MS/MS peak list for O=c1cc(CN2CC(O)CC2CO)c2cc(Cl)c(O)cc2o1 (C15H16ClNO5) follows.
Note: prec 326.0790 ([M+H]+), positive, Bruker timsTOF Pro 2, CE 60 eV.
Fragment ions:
mz 68.0495 ab 0.13 assignment C4H6N+
mz 75.0232 ab 0.11
mz 80.0493 ab 0.10 assignment C5H6N+
mz 89.0388 ab 0.36
mz 91.0537 ab 0.11
mz 101.0388 ab 0.33
mz 102.0469 ab 0.13
mz 117.0342 ab 0.15 assignment C8H5O+
mz 118.0412 ab 0.33
mz 125.0153 ab 0.36 assignment C7H6Cl+
mz 141.0106 ab 0.32
mz 146.0366 ab 0.13
mz 147.0435 ab 0.23 assignment C9H7O2+
mz 148.0534 ab 0.19
mz 153.0107 ab 0.26 assignment C8H6ClO+
mz 175.0623 ab 0.11
mz 181.0056 ab 1.00 assignment C9H6ClO2+
mz 197.0008 ab 0.14 assignment C9H6ClO3+
CCS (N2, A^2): 173.9
